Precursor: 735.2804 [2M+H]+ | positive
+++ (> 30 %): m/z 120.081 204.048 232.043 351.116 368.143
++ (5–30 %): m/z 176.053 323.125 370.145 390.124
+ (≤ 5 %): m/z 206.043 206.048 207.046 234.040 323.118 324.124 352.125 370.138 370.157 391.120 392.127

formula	C20H21N3O2S
fragments	368.143 C20H22N3O2S+; 351.116 C20H19N2O2S+; 232.043 C12H10NO2S+; 204.048 C11H10NOS+; 120.081 C8H10N+
groups	amide; primary amine; benzene ring; thiazole
smiles	c1ccccc1-c1c(C)sc(=O)n1CC(=O)N(C)c1ccc(CN)cc1
instrument	Bruker timsTOF Pro 2
collision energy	stepped 20/40/60 eV
ccs	275.3
